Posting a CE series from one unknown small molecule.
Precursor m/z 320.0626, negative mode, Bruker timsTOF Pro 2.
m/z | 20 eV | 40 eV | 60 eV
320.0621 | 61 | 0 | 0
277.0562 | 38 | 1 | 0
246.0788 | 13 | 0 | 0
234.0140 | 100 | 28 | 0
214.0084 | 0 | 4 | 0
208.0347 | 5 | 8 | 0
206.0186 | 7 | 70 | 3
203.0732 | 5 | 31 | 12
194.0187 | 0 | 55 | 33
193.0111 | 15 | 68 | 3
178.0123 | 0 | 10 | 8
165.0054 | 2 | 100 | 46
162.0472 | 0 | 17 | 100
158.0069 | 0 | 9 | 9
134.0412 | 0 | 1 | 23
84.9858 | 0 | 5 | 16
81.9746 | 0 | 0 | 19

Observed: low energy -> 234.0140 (C10H5FN3OS-) base peak; high energy -> 162.0472 (C8H5FN3-) base peak.
Which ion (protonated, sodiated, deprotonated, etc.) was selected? [M-H]-
Composition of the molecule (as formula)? C13H12FN5O2S
Candidate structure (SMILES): n1nc(-c2ccccc2F)[nH]c1SCC(=O)N1CCNC1=O
